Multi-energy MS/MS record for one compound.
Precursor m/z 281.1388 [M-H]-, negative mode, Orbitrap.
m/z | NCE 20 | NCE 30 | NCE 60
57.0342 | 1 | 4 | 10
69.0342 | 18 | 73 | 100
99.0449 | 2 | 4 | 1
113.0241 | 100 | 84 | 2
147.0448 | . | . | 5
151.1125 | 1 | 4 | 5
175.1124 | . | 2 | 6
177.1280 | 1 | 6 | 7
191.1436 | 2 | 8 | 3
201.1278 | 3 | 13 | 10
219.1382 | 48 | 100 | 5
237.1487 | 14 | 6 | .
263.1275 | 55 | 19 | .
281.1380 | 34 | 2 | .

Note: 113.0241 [C5H5O3-] is the top peak at low CE, replaced by 69.0342 [C4H5O-] once the energy is high.
Provide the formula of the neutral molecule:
C15H22O5
Assigned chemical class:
Terpene lactones
What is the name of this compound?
Lactarolide a
Write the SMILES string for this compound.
CC1(C)CC2C(O)C3=C(CC(C)(O)C2C1)C(=O)OC3O
Biological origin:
Lactarius scrobiculatus, Lactarius pallidus, Lactarius blennius
